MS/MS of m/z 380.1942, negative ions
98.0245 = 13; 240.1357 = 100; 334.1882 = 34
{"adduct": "[M+HCOO]-", "formula": "C16H25N5O3", "smiles": "Cc1n[nH]cc1CNC(=O)C1CC(=O)N(CCN2CCOCC2)C1", "instrument": "Bruker timsTOF Pro 2", "collision_energy": "stepped 20/40/60 eV", "ccs": "191.6"}
